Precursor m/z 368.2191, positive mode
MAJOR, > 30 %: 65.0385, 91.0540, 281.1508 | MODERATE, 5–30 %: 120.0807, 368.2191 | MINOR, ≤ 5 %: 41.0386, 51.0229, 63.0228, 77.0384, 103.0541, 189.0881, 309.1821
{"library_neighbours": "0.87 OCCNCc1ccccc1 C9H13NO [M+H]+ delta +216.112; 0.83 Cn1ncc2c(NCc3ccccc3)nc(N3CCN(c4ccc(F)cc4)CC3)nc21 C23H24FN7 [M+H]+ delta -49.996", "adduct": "[M+H]+", "formula": "C19H25N7O", "fragments": "281.1508 C15H17N6+; 91.0540 C7H7+; 65.0385 C5H5+", "diagnostic_ions": "91.0540 = benzyl/tropylium", "smiles": "Cn1ncc2c(NCc3ccccc3)nc(N3CCN(CCO)CC3)nc21", "instrument": "Orbitrap ID-X, MSn scans merged into one pseudo-MS2", "collision_energy": "NCE 20/30/40/60 merged"}
